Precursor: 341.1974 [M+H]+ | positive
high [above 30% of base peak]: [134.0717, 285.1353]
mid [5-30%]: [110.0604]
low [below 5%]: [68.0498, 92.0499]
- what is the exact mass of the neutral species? 340.1899
- MolecularFormula: C19H24N4O2
- Product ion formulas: 285.1353 C15H17N4O2+; 134.0717 C7H8N3+; 110.0604 C6H8NO+
- Anyone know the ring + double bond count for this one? 10
- Molecular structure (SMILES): Cc1noc(C)c1CCC(=O)Nc1nc2ccccc2n1C(C)(C)C
- Instrument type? Bruker timsTOF Pro 2
- Collision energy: stepped 20/40/60 eV
- Collision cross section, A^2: 176.1
